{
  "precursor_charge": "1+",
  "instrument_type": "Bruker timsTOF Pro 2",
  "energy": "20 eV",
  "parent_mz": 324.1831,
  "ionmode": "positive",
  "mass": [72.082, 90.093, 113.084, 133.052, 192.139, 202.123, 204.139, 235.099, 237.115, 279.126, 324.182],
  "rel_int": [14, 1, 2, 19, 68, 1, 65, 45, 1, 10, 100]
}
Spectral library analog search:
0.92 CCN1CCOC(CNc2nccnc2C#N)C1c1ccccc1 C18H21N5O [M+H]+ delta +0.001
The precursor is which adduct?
[M+H]+
Which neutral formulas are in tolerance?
C18H21N5O (+3.8 ppm), C10H22F5N5O (+4.2 ppm), C14H27ClFN3O2 (-5.4 ppm); 20 CHNOPSFCl formulas within 10 ppm
So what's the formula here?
C18H21N5O
Key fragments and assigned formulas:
279.126 C16H15N4O+, 235.099 C14H11N4+, 204.139 C13H18NO+, 192.139 C12H18NO+, 133.052 C6H5N4+, 72.082 C4H10N+
Neutral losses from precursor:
C2H7N (dimethylamine or ethylamine) to 279.126
Identify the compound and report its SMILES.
CCN1CCOC(CNc2cnc(C#N)cn2)C1c1ccccc1
